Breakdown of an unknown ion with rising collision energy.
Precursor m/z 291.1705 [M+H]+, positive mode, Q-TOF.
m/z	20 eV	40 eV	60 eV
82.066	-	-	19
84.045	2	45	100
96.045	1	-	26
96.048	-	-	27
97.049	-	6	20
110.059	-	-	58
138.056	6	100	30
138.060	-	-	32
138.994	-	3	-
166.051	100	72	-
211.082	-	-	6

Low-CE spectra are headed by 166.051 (C8H8NO3+); high-CE spectra are headed by 84.045 (C4H6NO+).
- So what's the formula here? C16H22N2O3
- Annotation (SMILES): Oc1cc(C)n(CC(=O)NCC2(C3CC3)CCC2)c(=O)c1
